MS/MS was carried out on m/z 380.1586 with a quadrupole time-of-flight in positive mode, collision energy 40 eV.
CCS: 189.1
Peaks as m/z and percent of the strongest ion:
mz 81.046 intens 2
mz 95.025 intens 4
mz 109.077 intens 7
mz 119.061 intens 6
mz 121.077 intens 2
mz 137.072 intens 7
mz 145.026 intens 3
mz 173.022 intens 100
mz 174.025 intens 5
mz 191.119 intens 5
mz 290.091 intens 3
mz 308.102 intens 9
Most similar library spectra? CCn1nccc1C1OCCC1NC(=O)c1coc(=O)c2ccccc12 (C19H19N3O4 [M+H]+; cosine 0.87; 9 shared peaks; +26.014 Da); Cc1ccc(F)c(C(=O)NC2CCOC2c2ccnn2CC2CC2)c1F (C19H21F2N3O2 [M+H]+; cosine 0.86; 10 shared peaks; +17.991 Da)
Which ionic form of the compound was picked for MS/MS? [M+H]+
So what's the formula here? C19H20F3N3O2
Hydrogen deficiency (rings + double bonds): 10
Candidate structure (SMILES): O=C(NC1CCOC1c1ccnn1CC1CC1)c1ccc(C(F)F)cc1F
